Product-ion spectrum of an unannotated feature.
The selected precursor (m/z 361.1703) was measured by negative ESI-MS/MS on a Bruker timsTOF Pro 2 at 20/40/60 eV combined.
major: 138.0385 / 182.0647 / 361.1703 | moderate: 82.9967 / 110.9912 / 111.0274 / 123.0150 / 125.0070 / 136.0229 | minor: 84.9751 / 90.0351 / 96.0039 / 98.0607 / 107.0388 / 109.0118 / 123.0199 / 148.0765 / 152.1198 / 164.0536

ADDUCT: [M-H]-
FORMULA: C18H26N4O2S
SMILES: O=C(Nc1cnn(C(C)CC)c1C)N1CC(C)OC(c2ccsc2)C1
